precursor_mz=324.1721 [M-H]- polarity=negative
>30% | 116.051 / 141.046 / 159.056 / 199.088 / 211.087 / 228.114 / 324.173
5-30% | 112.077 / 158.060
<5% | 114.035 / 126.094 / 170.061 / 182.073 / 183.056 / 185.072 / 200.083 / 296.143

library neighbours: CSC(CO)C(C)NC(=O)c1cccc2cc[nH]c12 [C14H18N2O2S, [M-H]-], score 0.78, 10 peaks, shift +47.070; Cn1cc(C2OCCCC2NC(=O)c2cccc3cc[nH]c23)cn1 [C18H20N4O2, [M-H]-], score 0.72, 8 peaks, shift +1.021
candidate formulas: C19H23N3O2 (+1.1 ppm), C13H29Cl2N5 (-1.9 ppm), C17H22F3N3 (+8.6 ppm); 28 CHNOPSFCl formulas within 10 ppm
formula: C19H23N3O2
fragments: 228.114 C13H14N3O-, 159.056 C9H7N2O-, 116.051 C8H6N-
groups: amide, benzene ring, indole, pyrrolidine
smiles: O=C(NC1CCN(C(=O)C2CCCC2)C1)c1cccc2cc[nH]c12
instrument: Bruker timsTOF Pro 2
collision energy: 40 eV
ccs: 186.4
